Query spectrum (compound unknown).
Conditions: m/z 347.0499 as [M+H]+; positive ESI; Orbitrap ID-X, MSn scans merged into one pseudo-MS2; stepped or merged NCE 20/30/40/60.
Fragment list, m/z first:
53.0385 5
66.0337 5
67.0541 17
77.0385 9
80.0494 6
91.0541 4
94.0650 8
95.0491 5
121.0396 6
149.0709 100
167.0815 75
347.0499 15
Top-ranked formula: C15H15BrN4O. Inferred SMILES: N(=Cc1ccc(Br)cc1)NC(=O)c1n[nH]c2c1CCCC2.
